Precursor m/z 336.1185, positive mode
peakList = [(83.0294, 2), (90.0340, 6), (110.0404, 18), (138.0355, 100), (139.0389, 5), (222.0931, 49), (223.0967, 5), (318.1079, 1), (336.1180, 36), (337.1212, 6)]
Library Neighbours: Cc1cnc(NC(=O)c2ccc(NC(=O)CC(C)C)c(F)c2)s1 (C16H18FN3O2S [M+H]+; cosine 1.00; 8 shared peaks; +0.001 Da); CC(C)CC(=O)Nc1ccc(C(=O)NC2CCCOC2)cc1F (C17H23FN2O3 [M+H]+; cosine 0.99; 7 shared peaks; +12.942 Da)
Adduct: [M+H]+
Neutral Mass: 335.1104
Formula: C16H18FN3O2S
Fragments: 222.0931 C12H13FNO2+, 138.0355 C7H5FNO+, 110.0404 C6H5FN+, 90.0340 C6H4N+
Groups: amide; benzene ring; thiazole; aryl fluoride
Smiles: Cc1csc(NC(=O)c2ccc(NC(=O)CC(C)C)c(F)c2)n1
Instrument: Bruker timsTOF Pro 2
Collision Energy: stepped 20/40/60 eV
Ccs: 188.5
